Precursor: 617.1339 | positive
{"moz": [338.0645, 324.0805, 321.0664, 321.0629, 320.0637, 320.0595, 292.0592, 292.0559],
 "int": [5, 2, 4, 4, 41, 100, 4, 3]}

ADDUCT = [2M+Na]+
FORMULA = C11H15N5OS2
PRECURSOR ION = C22H30N10NaO2S4+
INSTRUMENT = Bruker timsTOF Pro 2
COLLISION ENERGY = 20 eV
CCS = 279.5
